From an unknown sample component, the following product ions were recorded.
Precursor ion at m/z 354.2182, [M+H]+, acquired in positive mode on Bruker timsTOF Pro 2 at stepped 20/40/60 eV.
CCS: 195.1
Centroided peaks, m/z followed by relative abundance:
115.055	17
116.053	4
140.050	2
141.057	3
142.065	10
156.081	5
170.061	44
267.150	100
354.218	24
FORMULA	C21H27N3O2
SMILES	C1CCN(C(=O)c2ccc(C3(C#N)CC3)cc2)C(CN2CCOCC2)C1
